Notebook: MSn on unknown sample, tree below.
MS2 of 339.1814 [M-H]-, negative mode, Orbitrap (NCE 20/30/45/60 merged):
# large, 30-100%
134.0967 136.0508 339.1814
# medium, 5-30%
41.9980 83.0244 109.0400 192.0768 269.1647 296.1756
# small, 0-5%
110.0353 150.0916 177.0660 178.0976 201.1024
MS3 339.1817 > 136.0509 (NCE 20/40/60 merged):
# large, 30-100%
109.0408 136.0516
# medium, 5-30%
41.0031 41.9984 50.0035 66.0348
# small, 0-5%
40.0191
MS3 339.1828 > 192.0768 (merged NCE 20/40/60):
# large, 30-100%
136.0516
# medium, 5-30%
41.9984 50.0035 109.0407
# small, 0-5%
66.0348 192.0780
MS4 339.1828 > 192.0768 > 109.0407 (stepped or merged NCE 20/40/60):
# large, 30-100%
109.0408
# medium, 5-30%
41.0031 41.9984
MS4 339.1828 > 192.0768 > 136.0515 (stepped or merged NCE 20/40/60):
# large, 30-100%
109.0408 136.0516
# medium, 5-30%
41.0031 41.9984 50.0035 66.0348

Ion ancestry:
C19H23N4O2- -(C13H17NO)-> C6H6N3O-
C19H23N4O2- -(C10H13N)-> C9H10N3O2- -(C4H5NO)-> C5H5N2O-
C19H23N4O2- -(C10H13N)-> C9H10N3O2- -(C3H4O)-> C6H6N3O-
{"formula": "C19H24N4O2", "smiles": "CC(C)c1cccc(NC(=O)C2CCCN(c3cn[nH]c(=O)c3)C2)c1", "name": "1-(6-OXO-1,6-DIHYDROPYRIDAZIN-4-YL)-N-[3-(PROPAN-2-YL)PHENYL]PIPERIDINE-3-CARBOXAMIDE"}
